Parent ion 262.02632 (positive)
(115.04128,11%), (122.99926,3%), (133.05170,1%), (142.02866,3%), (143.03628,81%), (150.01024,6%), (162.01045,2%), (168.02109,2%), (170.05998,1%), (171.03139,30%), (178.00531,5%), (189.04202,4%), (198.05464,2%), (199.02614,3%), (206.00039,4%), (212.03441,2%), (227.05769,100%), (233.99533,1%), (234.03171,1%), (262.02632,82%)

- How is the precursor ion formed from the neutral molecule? [M+H-H2O]+
- Molecule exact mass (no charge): 279.0298
- Identify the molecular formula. C13H10ClNO4
- Give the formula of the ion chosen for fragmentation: C13H9ClNO3+
- Can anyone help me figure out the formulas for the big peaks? 227.05769 C13H9NO3+; 206.00039 C10H5ClNO2+; 189.04202 C10H7NO3+; 178.00531 C9H5ClNO+; 171.03139 C10H5NO2+
- Best-matching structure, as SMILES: O=C(O)c1c[nH]cc1-c1cc(Cl)c2c(c1)OCCO2
- Instrument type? Orbitrap ID-X
- CE: merged NCE 20/30/60
